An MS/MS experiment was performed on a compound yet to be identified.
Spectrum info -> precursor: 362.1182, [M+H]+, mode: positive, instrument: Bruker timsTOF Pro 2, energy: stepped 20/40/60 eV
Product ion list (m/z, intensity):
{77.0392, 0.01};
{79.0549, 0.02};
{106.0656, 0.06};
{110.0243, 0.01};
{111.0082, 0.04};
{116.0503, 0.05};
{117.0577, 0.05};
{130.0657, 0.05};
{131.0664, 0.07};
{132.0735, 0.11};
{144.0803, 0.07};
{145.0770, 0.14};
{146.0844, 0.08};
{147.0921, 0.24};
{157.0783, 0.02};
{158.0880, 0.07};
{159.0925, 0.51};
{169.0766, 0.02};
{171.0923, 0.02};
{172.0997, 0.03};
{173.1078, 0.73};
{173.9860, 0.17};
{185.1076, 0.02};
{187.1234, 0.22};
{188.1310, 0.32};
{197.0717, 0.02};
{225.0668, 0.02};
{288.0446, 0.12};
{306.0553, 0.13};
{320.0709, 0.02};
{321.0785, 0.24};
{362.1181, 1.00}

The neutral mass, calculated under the [M+H]+ assumption, is 362.1182 - 1.0073 = 361.1109 Da.
There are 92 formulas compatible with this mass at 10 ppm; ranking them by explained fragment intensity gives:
C17H19N3O4S +3.6 ppm, 98%
C19H21Cl2N3 -0.9 ppm, 88%
C20H16ClN5 +4.2 ppm, 88%
Alternative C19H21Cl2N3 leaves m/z 110.0243 unexplained; C17H19N3O4S annotates it as C5H4NO2+.
Most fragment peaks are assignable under C17H19N3O4S, so it is kept (+3.6 ppm, RDBE 10).
Explained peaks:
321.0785 C14H15N3O4S+, loss of C3H5
306.0553 C13H12N3O4S+, loss of C4H8
188.1310 C12H16N2+, loss of C5H4NO4S
187.1234 C12H15N2+, loss of C5H5NO4S
173.9860 C5H4NO4S+, loss of C12H16N2
173.1078 C11H13N2+, loss of C6H7NO4S
159.0925 C10H11N2+, loss of C7H9NO4S
147.0921 C9H11N2+, loss of C8H9NO4S
145.0770 C9H9N2+, loss of C8H11NO4S
The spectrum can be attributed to 5-(4-cyclopropyl-5-methyl-1,2,3,4-tetrahydroquinoxaline-1-carbonyl)furan-2-sulfonamide, C17H19N3O4S, c1(C)cccc2c1N(C1CC1)CCN2C(=O)c1ccc(S(N)(=O)=O)o1.
